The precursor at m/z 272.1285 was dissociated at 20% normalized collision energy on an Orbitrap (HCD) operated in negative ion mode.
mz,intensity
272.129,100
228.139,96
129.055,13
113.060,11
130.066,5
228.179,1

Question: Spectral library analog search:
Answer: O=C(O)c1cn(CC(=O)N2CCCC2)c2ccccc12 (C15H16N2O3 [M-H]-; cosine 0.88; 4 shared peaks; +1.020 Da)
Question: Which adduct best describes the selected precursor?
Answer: [M-H]-
Question: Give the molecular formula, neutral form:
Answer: C16H19NO3
Question: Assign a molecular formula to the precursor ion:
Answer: C16H18NO3-
Question: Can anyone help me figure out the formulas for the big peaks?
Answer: 228.139 C15H18NO-, 130.066 C9H8N-
Question: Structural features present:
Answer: carboxylic acid, amide, benzene ring
Question: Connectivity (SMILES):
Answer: CCC1(C(=O)N2CCc3c(cccc3C(=O)O)C2)CC1
